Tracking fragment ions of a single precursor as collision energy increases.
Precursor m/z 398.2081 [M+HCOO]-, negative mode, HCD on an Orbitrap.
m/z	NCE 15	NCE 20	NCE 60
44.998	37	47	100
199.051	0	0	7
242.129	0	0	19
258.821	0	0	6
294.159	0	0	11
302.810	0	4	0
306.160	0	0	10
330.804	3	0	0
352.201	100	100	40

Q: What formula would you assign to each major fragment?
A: 352.201 C21H26N3O2-, 242.129 C14H16N3O-
Q: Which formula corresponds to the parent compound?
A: C21H27N3O2
Q: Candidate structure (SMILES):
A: Cc1cc(N2CCOCC2)nc2ccc(NC(=O)C3CCCCC3)cc12
